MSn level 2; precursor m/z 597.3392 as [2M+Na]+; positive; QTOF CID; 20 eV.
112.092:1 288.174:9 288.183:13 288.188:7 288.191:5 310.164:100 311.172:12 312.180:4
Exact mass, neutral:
287.1746
Write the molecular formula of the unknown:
C15H21N5O
Fragment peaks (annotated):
310.164 C15H21N5NaO+
